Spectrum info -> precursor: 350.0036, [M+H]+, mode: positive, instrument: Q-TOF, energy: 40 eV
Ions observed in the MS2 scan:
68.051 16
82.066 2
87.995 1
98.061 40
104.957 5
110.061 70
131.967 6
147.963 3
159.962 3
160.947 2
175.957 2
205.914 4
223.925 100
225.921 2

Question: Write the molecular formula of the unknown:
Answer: C11H12ClN3O4S2
Question: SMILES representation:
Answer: S(N)(=O)(=O)c1sc(Cl)cc1C(=O)NCc1c(C)noc1C
